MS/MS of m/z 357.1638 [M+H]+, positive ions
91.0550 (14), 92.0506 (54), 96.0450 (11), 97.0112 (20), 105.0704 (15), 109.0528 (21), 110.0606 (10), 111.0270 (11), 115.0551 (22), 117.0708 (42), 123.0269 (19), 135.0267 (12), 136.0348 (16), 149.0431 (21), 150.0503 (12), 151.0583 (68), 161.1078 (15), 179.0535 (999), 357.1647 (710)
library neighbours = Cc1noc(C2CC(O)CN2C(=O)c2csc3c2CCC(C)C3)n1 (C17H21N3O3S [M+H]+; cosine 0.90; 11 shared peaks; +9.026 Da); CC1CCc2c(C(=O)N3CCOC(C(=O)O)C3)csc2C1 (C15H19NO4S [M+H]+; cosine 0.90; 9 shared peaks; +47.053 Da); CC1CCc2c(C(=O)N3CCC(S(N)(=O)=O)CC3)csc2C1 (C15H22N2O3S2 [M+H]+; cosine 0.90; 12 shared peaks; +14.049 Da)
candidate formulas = C15H27F3N2S2 (-0.7 ppm), C20H24N2O2S (+1.9 ppm), C12H29ClN6S2 (-5.2 ppm), C17H26Cl2N4 (+8.6 ppm); 73 CHNOPSFCl formulas within 10 ppm
formula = C20H24N2O2S
fragments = 179.0535 C10H11OS+, 151.0583 C9H11S+, 92.0506 C6H6N+
rdbe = 10
smiles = C1(OCc2ccncc2)CCN(C(=O)c2csc3c2CCC(C)C3)C1
instrument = Bruker timsTOF Pro 2
collision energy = 20/40/60 eV combined
ccs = 186.3
